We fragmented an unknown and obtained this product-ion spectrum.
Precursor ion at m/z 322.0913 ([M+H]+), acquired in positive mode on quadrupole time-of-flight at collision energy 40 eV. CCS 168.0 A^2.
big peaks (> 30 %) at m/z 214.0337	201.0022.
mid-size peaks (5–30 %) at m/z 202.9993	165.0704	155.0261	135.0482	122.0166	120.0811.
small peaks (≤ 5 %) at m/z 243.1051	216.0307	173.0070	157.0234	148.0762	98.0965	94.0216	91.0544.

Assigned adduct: [M+H]+. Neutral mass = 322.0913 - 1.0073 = 321.0840 Da.
Elemental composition C16H16FNO3S (+1.7 ppm, RDBE 9), picked from 67 formulas within 10 ppm.
Subformula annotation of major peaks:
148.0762 C9H10NO+, loss of C7H7FO2S
122.0166 C7H3FO+, loss of C9H14NO2S
120.0811 C8H10N+, loss of C8H7FO3S
91.0544 C7H7+, loss of C9H10FNO3S
Observed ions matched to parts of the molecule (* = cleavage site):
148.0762 *C(=O)N(C)c1cccc(C)c1
122.0166 *C(=O)c1cc(*)ccc1F
120.0811 *N(C)c1cccc(C)c1
91.0544 *c1cccc(C)c1
Which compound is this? 2-fluoro-5-methanesulfonyl-N-methyl-N-(3-methylphenyl)benzamide, C16H16FNO3S, SMILES O=S(C)(=O)c1ccc(F)c(C(=O)N(C)c2cccc(C)c2)c1.
